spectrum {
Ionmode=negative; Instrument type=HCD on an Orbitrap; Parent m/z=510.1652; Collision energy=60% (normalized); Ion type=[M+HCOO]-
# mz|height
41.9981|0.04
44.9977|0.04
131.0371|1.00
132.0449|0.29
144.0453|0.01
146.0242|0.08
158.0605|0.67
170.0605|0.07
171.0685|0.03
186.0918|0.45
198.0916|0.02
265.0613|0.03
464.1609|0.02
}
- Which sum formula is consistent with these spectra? C28H23N3O4
- Determine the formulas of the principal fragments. 186.0918 C12H12NO-, 171.0685 C11H9NO-, 170.0605 C11H8NO-, 158.0605 C10H8NO-, 146.0242 C8H4NO2-, 132.0449 C8H6NO-, 131.0371 C8H5NO-, 41.9981 CNO-
- Telltale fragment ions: 41.9981 = cyanate
- Any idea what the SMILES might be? c1ccc2c(c1)NC(=O)C2C1CCN(C(=O)c2cccc(N3C(=O)c4ccccc4C3=O)c2)CC1
